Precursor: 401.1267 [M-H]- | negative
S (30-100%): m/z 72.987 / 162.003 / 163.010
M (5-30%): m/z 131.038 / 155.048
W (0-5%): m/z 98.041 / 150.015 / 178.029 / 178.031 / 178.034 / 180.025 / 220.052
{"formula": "C17H21F3N4O2S", "smiles": "COc1cccc(Cc2nnc(NC(=O)NC(C(C)(C)C)C(F)(F)F)s2)c1", "instrument": "Bruker timsTOF Pro 2", "collision_energy": "60 eV", "ccs": "199.1"}
